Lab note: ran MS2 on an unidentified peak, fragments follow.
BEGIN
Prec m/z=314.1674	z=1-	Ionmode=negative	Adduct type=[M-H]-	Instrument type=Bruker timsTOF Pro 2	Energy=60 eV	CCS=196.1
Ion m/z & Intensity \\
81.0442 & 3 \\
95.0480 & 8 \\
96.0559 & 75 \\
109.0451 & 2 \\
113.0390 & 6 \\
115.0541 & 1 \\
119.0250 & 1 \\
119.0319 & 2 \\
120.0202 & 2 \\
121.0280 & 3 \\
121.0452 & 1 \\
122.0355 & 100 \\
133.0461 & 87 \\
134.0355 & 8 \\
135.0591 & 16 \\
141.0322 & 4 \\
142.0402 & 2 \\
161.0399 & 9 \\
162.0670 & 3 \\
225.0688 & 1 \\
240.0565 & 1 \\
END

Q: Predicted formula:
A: C18H22FN3O
Q: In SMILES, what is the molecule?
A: Cc1cc(NC(=O)C2CC2c2ccc(F)cc2)n(C(C)(C)C)n1
Q: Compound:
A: N-(1-tert-butyl-3-methyl-1H-pyrazol-5-yl)-2-(4-fluorophenyl)cyclopropane-1-carboxamide
